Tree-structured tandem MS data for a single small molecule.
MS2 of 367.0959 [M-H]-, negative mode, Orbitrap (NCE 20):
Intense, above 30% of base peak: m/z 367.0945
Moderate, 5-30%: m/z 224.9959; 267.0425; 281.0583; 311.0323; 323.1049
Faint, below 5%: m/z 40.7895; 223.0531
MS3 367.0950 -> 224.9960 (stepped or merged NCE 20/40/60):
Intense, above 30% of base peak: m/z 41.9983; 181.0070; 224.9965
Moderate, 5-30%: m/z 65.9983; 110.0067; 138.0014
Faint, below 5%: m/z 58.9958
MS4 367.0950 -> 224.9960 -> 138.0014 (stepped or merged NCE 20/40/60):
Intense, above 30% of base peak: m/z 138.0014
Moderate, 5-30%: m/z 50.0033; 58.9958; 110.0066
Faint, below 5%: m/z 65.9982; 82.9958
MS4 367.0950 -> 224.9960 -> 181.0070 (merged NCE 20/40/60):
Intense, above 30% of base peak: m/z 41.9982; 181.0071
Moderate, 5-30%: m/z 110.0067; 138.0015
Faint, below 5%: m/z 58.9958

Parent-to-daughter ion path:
C16H19N2O6S- -(C8H14O2)-> C8H5N2O4S- -(CO2)-> C7H5N2O2S-
1. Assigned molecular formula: C16H20N2O6S
2. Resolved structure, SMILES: Cc1c(C(=O)O)sc2[nH]c(=O)n(C(C)(C)C(=O)OC(C)(C)C)c(=O)c12
